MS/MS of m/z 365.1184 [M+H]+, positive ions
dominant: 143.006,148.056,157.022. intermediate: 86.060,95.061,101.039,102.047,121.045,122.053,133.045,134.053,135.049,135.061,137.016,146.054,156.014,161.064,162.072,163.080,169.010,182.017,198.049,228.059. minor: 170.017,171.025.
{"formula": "C17H18ClFN4O2", "rdbe": "10", "smiles": "O=C(Cn1cc(C2CC2)nn1)N1CCOC(c2ccc(F)c(Cl)c2)C1", "instrument": "Bruker timsTOF Pro 2", "collision_energy": "60 eV", "ccs": "186.7"}
